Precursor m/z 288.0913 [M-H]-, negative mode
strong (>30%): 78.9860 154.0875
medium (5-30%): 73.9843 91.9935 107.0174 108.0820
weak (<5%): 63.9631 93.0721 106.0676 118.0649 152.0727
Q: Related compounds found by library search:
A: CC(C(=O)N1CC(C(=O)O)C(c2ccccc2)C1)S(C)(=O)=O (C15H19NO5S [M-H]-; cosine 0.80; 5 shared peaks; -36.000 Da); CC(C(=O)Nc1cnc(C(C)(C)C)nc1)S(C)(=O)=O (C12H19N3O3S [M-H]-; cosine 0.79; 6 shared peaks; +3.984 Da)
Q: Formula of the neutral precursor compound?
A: C12H19NO5S
Q: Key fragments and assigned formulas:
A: 154.0875 C8H12NO2-, 108.0820 C7H10N-, 107.0174 C3H7O2S-, 91.9935 C2H4O2S-, 78.9860 CH3O2S-, 73.9843 C2H2OS-, 63.9631 O2S-
Q: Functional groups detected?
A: carboxylic acid; amide; sulfone
Q: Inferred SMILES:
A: CC(C(=O)NC1C2CCC(C2)C1C(=O)O)S(C)(=O)=O
Q: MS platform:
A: Bruker timsTOF Pro 2
Q: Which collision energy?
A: 60 eV
Q: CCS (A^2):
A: 165.0
